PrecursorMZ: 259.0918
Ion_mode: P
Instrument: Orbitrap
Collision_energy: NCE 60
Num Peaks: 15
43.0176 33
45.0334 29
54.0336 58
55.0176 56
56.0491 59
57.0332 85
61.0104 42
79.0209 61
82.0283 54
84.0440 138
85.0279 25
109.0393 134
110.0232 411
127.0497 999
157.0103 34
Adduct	[M+H]+
Candidate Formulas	C13H19ClOS (0.0 ppm), C9H9F3N6 (+1.7 ppm), C10H14N2O6 (-2.6 ppm), C10H20ClFO2S (-4.4 ppm), C9H17F2O4P (+4.9 ppm); 14 CHNOPSFCl formulas within 5 ppm
Formula	C10H14N2O6
Precursor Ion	C10H15N2O6+
Np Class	Carbohydrates > Nucleosides > Pyrimidine nucleos(t)ides
Smiles	Cc1cn(C2OC(CO)C(O)C2O)c(=O)[nH]c1=O
Name	5-Methyluridine
